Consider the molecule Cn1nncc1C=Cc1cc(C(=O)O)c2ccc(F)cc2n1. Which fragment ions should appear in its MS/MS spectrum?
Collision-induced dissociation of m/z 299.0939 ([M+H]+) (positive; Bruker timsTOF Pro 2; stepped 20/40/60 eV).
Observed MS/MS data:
# > 30 %
185.064	299.096
# 5–30 %
158.046	184.057	210.060	211.067	212.055	229.054	230.062	255.058	269.073
# ≤ 5 %
146.041	157.046	196.057	197.061	198.071	216.047	225.083	242.062	271.088
